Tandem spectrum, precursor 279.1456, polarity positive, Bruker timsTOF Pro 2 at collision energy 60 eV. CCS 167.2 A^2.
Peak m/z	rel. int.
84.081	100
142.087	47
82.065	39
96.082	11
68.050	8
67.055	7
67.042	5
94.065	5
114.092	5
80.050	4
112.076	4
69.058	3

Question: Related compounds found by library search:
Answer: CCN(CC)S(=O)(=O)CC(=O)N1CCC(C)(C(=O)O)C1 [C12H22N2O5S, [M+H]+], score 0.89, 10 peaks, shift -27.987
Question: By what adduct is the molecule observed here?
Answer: [M+H]+
Question: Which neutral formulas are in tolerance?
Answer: C13H18N4O3 (+1.6 ppm), C8H19ClN8O (+4.6 ppm), C12H23ClN2O3 (-5.0 ppm), C8H18F4N4O2 (+6.2 ppm); 12 CHNOPSFCl formulas within 10 ppm
Question: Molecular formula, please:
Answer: C13H18N4O3
Question: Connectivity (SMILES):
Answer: CC1(C(=O)O)CCN(C(=O)Cn2cc(C3CC3)nn2)C1
Question: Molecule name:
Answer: 1-[2-(4-cyclopropyl-1H-1,2,3-triazol-1-yl)acetyl]-3-methylpyrrolidine-3-carboxylic acid
